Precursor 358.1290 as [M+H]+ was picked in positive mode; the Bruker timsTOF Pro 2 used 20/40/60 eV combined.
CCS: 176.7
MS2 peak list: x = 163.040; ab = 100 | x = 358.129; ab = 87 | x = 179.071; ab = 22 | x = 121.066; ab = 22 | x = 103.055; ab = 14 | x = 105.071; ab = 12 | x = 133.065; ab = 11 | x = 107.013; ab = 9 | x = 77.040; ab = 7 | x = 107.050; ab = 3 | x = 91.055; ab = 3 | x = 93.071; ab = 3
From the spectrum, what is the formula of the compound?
C19H19NO6
Structure, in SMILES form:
O=C(O)COc1ccc(CCNC(=O)c2cccc3c2OCCO3)cc1
